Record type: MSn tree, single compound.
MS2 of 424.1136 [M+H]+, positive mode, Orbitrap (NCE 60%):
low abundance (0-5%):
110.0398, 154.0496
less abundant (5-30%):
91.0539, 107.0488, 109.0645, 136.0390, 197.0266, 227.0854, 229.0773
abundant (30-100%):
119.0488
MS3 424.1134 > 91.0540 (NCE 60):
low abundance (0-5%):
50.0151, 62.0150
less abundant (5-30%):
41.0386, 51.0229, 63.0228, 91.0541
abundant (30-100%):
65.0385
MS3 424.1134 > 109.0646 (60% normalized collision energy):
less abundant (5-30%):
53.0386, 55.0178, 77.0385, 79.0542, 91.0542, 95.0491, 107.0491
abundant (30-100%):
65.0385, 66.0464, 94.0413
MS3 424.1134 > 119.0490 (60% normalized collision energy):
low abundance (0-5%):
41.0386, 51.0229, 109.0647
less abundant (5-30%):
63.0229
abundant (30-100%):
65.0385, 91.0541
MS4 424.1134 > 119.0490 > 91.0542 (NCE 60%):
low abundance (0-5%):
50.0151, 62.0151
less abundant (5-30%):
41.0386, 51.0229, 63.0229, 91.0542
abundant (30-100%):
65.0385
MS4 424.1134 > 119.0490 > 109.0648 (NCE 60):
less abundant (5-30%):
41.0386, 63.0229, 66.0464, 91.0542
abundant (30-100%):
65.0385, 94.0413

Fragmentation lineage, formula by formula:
C22H19FN3O3S+ -(C15H12FN3O3S)-> C7H7+
C22H19FN3O3S+ -(C14H12FN3O2S)-> C8H7O+ -(CO)-> C7H7+
Q: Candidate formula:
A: C22H18FN3O3S
Q: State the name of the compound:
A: N-[4-(4-fluoro-1H-1,3-benzodiazol-2-yl)phenyl]-5-methanesulfonyl-2-methylbenzamide
Q: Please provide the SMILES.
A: Cc1ccc(S(C)(=O)=O)cc1C(=O)Nc1ccc(-c2nc3c(F)cccc3[nH]2)cc1
